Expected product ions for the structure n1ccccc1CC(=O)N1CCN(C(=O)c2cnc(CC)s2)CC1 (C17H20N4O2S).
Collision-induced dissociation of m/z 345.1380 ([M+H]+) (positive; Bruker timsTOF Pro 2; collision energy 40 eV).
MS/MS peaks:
Abundant: 92.0498 [C6H6N+], 112.0220 [C5H6NS+], 120.0450 [C7H6NO+], 140.0169 [C6H6NOS+], 226.1015 [C10H16N3OS+]
Less abundant: 183.0598 [C8H11N2OS+]
Low abundance: 110.0609 [C6H8NO+]
Ion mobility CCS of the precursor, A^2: 176.1
